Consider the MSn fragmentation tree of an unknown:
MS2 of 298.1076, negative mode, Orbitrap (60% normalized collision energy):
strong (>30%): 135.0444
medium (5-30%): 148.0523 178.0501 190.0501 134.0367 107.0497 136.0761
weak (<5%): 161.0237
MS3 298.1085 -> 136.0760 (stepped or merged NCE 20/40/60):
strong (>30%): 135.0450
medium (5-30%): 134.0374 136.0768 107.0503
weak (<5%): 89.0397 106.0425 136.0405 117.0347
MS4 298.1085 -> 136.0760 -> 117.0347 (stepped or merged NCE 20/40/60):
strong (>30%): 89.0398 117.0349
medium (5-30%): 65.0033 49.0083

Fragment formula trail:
C17H16NO4- -(C9H6O3)-> C8H10NO- -(H5N)-> C8H5O-
Q: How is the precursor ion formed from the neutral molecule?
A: [M-H]-
Q: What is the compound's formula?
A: C17H17NO4
Q: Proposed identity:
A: n-trans-caffeoyltyramine
Q: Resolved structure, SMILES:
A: O=C(C=Cc1ccc(O)c(O)c1)NCCc1ccc(O)cc1
